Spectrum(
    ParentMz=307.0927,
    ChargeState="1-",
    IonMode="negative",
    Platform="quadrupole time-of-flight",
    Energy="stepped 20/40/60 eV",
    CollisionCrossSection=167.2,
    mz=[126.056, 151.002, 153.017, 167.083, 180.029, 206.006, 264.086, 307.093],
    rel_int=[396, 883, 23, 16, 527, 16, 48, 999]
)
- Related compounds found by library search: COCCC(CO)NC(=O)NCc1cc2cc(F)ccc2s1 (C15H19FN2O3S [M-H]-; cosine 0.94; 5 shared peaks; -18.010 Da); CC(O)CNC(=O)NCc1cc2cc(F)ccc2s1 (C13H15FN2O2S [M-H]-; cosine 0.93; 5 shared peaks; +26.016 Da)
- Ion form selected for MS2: [M-H]-
- Formula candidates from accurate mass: C16H21O2PS (0.0 ppm), C15H17FN2O2S (+1.6 ppm), C10H13ClN10 (-4.4 ppm), C7H13F5N6O2 (-6.6 ppm), C10H20N4O3S2 (+7.4 ppm); 50 CHNOPSFCl formulas within 10 ppm
- Formula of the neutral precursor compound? C15H17FN2O2S
- Which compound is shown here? 1-[(5-fluoro-1-benzothiophen-2-yl)methyl]-3-{[1-(hydroxymethyl)cyclopropyl]methyl}urea
- SMILES: O=C(NCc1cc2cc(F)ccc2s1)NCC1(CO)CC1
